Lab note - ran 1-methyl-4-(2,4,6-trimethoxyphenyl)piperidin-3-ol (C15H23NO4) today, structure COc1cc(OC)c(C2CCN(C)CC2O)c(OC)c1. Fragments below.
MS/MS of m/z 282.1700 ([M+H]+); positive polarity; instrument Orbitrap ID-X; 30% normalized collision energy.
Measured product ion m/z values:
msms <- data.frame(mass = c(44.0493, 70.0648, 140.0701, 181.0857, 221.1173, 250.1438, 264.1596, 282.1704),
  abundance = c(11.9, 100.0, 5.8, 5.3, 6.0, 3.7, 10.1, 12.5),
  label = c("C2H6N+", "C4H8N+", NA, "C10H13O3+", "C13H17O3+", "C14H20NO3+", "C15H22NO3+", "C15H24NO4+"))
